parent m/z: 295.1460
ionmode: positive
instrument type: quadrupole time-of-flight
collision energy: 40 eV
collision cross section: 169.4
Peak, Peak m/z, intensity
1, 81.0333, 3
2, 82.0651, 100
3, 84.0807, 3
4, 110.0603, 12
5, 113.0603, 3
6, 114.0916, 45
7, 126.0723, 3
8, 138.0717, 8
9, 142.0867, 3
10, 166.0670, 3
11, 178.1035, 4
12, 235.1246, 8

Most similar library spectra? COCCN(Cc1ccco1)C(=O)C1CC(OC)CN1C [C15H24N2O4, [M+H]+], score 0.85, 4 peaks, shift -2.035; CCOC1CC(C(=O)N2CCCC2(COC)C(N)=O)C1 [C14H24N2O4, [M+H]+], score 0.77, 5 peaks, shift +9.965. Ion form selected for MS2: [M+H]+. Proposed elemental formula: C15H19FN2O3. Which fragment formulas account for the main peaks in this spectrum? 114.0916 C6H12NO+; 110.0603 C6H8NO+; 82.0651 C5H8N+. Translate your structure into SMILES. COC(=O)C1(NCC(=O)Nc2ccc(C)c(F)c2)CCC1.
